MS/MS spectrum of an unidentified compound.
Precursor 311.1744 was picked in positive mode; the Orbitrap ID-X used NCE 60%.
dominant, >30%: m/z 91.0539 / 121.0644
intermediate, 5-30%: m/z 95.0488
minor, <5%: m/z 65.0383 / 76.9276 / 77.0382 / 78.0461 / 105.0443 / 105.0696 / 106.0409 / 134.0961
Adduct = [M+H]+
Precursor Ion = C19H23N2O2+
Diagnostic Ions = 91.0539 = benzyl/tropylium
Formula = C19H22N2O2
Smiles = COc1cccc(CN2CCN(Cc3ccccc3)C(=O)C2)c1
